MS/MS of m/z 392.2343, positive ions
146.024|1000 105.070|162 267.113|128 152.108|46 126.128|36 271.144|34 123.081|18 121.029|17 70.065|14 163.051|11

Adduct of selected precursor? [M+H]+. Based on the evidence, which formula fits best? C24H29N3O2. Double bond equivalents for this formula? 12. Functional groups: amide, urea, benzene ring. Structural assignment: O=C(NCCc1ccccc1)c1ccc(NC(=O)N2CCCC3(CC2)CC3)cc1. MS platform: Bruker timsTOF Pro 2. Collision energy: 40 eV. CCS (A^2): 209.5.
